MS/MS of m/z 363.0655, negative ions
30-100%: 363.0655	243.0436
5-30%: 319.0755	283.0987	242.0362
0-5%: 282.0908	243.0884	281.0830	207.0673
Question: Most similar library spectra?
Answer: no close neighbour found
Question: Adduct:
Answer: [M-H]-
Question: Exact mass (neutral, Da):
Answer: 364.0727
Question: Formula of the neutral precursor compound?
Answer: C19H13ClN4O2
Question: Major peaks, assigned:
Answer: 319.0755 C18H12ClN4-; 283.0987 C18H11N4-; 243.0436 C12H8ClN4-
Question: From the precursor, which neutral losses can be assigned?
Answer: CO2 (carbon dioxide) to 319.0755
Question: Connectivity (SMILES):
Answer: O=C(O)c1cccc(Nc2c(-c3cccc(Cl)c3)nc3cnccn23)c1
Question: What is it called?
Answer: 3-{[2-(3-chlorophenyl)imidazo[1,2-a]pyrazin-3-yl]amino}benzoic acid
Question: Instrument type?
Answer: Orbitrap ID-X, MSn scans merged into one pseudo-MS2
Question: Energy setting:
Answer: stepped or merged NCE 20/40/45/60
